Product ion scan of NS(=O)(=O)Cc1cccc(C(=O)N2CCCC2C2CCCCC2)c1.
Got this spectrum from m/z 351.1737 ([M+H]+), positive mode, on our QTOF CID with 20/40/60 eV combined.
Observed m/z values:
m/z 89.040 (22) 90.047 (55) 91.055 (199) 118.042 (96) 119.050 (374) 134.061 (20) 198.023 (243) 270.186 (64) 351.176 (1000).
Ion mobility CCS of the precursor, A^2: 186.7
